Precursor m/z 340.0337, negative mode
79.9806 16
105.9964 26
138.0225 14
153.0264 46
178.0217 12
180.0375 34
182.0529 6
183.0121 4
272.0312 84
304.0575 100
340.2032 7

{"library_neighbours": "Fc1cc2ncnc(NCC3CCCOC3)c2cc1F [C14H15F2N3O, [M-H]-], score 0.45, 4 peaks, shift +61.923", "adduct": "[M+Cl]-", "candidate_formulas": "C11H13F2N3O3S (-0.9 ppm), C9H15F3NO5P (+1.0 ppm), C8H14F3N3O4S (-4.6 ppm); 28 CHNOPSFCl formulas within 5 ppm", "formula": "C11H13F2N3O3S", "smiles": "COCCS(=O)(=O)NCc1nc2c(F)c(F)ccc2[nH]1", "instrument": "Orbitrap ID-X", "collision_energy": "stepped or merged NCE 15/20/60"}
